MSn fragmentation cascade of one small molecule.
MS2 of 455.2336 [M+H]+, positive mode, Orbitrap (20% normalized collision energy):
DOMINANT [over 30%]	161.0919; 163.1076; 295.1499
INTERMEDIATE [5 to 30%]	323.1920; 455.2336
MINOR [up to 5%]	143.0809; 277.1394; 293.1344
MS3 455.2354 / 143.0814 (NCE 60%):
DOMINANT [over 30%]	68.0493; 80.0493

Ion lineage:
C17H35N4O10+, minus C11H24N2O8 gives C6H11N2O2+
FORMULA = C17H34N4O10
CLASS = Organooxygen compounds / Carbohydrates and carbohydrate conjugates
SMILES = NCC1OC(OC2C(N)CC(N)C(O)C2OC2OC(CO)C(O)C2O)C(N)C(O)C1O
NAME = ribostamycin
